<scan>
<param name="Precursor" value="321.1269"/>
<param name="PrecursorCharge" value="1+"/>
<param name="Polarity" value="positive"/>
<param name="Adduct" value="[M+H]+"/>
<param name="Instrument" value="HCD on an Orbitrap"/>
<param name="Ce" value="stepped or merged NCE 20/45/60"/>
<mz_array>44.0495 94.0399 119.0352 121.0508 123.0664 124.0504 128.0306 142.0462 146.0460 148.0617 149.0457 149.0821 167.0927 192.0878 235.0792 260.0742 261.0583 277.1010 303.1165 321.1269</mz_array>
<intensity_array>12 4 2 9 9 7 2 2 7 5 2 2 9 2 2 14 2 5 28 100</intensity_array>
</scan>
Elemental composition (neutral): C14H14F2N6O. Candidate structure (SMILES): n1cc2c(NCCO)nc(Nc3ccc(F)c(F)c3)nc2n1C. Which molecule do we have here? 2-((6-((3,4-difluorophenyl)amino)-1-methyl-1H-pyrazolo[3,4-d]pyrimidin-4-yl)amino)ethanol.
